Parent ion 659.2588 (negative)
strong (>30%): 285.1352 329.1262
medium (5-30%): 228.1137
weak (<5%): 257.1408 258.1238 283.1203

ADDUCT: [2M-H]-
FORMULA: C16H18N4O4
FRAGMENTS: 329.1262 C16H17N4O4-; 285.1352 C15H17N4O2-; 228.1137 C13H14N3O-
SMILES: Cc1nn(C)c(C)c1C(=O)Nc1ccc(C(=O)NCC(=O)O)cc1
INSTRUMENT: Bruker timsTOF Pro 2
COLLISION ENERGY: 40 eV
CCS: 252.5
